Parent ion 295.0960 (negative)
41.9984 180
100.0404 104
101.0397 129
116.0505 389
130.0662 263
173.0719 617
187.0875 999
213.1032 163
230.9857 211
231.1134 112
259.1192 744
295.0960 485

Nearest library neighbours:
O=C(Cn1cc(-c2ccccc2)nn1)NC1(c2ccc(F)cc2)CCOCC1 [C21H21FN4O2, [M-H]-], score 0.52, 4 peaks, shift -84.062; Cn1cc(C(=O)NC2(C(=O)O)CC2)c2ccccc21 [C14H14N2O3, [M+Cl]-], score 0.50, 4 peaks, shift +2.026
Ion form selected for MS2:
[M+Cl]-
Monoisotopic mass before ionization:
260.1273
What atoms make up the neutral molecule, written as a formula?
C13H16N4O2
Which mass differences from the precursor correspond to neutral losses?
ClH (hydrogen chloride) to 259.1192
Translate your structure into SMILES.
CC(O)CNC(=O)Cn1cc(-c2ccccc2)nn1
Instrument:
Orbitrap ID-X, MSn scans merged into one pseudo-MS2
Energy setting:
stepped or merged NCE 15/20/40/60
